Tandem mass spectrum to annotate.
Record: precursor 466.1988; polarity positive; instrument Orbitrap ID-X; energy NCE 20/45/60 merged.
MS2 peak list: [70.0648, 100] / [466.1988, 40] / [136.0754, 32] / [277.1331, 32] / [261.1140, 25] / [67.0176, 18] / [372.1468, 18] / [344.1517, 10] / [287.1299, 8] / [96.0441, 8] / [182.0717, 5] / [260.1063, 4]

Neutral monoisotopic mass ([M+H]+): 466.1988 - 1.0073 = 465.1915 Da
104 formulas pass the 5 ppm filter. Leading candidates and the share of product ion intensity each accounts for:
C19H28F4N5O2P -0.3 ppm, 91%
C26H23N7O2 +0.4 ppm, 100%
C15H28FN9O5S -0.6 ppm, 98%
C26H31N3OS2 +1.4 ppm, 100%
C23H24FN7O3 -2.0 ppm, 100%
Tie-break: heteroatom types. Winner C26H23N7O2 (+0.4 ppm, RDBE 19); runner-up C26H31N3OS2 needs more element kinds.
Breaking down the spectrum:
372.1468 C21H18N5O2+, loss of C5H6N2
344.1517 C20H18N5O+, loss of C6H6N2O
261.1140 C16H13N4+, loss of C10H11N3O2
136.0754 C8H10NO+, loss of C18H14N6O
96.0441 C5H6NO+, loss of C21H18N6O
70.0648 C4H8N+, loss of C22H16N6O2; pyrrolinium (proline/pyrrolidine immonium)
67.0176 C4H3O+, loss of C22H21N7O
Parts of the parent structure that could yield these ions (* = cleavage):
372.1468 *C(=O)c1ccc(-c2nc(C3CCCN3C(=O)C#CC)n3ccnc(N)c23)cc1
344.1517 *c1ccc(-c2nc(C3CCCN3C(=O)C#CC)n3ccnc(N)c23)cc1
136.0754 *C1CCCN1C(=O)C#CC
70.0648 *C1CCCN1*
So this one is Acalabrutinib, C26H23N7O2, with SMILES CC#CC(=O)N1CCCC1c1nc(-c2ccc(C(=O)Nc3ccccn3)cc2)c2c(N)nccn12.
